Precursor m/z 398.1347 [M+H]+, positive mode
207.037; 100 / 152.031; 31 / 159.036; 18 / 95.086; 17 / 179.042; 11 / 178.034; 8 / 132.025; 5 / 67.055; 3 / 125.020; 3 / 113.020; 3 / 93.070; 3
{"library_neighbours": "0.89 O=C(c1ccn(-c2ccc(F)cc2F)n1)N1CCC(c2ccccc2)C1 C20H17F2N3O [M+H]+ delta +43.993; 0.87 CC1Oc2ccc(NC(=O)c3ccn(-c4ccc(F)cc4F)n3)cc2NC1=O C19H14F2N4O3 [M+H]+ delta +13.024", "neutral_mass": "397.1272", "formula": "C18H21F2N3O3S", "precursor_ion": "C18H22F2N3O3S+", "fragments": "207.037 C10H5F2N2O+; 179.042 C9H5F2N2+; 95.086 C7H11+", "smiles": "CS(=O)(=O)CC1CCC(NC(=O)c2ccn(-c3ccc(F)cc3F)n2)CC1", "instrument": "Bruker timsTOF Pro 2", "collision_energy": "60 eV", "ccs": "201.9"}
